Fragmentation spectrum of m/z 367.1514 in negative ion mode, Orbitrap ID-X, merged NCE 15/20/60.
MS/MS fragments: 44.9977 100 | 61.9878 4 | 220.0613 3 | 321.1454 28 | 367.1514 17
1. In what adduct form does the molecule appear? [M+HCOO]-
2. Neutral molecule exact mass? 322.1529
3. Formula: C16H22N2O5
4. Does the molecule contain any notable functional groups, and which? alcohol, urea, benzene ring
5. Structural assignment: CC(O)(CNC(=O)NC1CCOCC1)c1ccc2c(c1)OCO2
